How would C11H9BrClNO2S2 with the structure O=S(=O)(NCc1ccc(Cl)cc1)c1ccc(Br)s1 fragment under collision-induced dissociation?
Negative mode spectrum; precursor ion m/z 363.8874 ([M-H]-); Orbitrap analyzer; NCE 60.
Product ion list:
**Small peaks [<5%]** 160.9059; 63.9619
**Mid-size peaks [5-30%]** 64.9697; 94.9829
**Big peaks [>30%]** 80.9798; 78.9183
